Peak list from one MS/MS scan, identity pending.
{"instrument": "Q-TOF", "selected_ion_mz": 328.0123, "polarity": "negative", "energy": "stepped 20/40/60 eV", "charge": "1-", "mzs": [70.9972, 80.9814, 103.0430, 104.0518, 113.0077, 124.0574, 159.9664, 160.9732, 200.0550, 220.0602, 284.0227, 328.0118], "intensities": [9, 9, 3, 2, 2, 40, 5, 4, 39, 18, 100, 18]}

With [M-H]- as the ion type, we get M = 328.0123 + 1.0073 = 329.0196.
Formula: C13H12FNO4S2, +1.2 ppm, RDBE 8 (one of 87 candidates at 10 ppm).
Main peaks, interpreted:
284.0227 C12H11FNO2S2-, loss of carbon dioxide (CO2)
160.9732 C5H5O2S2-, loss of C8H6FNO2
124.0574 C7H7FN-, loss of C6H4O4S2
Candidate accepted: Cc1ccc(NS(=O)(=O)c2cc(C)c(C(=O)O)s2)c(F)c1, C13H12FNO4S2.
